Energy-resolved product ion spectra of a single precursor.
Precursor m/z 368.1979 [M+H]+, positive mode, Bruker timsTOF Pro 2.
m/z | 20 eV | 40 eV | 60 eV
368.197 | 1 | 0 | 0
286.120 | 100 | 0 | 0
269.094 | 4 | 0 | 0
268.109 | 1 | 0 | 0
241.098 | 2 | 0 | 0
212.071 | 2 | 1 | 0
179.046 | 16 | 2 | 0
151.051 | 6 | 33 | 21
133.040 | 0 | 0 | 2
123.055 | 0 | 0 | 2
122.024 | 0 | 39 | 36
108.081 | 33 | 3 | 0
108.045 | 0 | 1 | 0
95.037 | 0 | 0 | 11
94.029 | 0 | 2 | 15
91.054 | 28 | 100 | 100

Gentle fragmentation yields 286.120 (C15H16N3O3+) as the main ion, while stronger fragmentation makes 91.054 (C7H7+) the main ion.
formula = C21H25N3O3
smiles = O=C(CNC(=O)c1ccnc(OC2CCCCC2)c1)NCc1ccccc1
